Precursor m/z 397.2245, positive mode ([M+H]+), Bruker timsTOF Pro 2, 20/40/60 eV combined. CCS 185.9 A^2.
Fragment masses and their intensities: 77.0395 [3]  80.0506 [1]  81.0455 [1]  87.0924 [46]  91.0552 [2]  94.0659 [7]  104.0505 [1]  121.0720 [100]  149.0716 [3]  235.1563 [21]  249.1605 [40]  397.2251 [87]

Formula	C22H28N4O3
Groups	amide; methoxy; benzene ring; piperazine; pyrazole
Smiles	COc1ccc(CCC(=O)N2CCN(C(=O)C3CCc4[nH]ncc4C3)CC2)cc1
